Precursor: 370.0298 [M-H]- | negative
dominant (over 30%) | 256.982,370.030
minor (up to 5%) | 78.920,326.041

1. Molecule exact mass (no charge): 371.0368
2. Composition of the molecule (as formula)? C15H18BrNO5
3. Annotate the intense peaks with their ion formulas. 326.041 C14H17BrNO3-; 78.920 Br-
4. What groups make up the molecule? carboxylic acid, amide, benzene ring, morpholine, aryl bromide
5. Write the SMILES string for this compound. CC(C)Oc1cc(Br)cc(C(=O)N2CCOCC2C(=O)O)c1
6. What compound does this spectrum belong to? 4-[3-bromo-5-(propan-2-yloxy)benzoyl]morpholine-3-carboxylic acid
7. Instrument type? Bruker timsTOF Pro 2
8. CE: 20 eV
9. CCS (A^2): 178.1
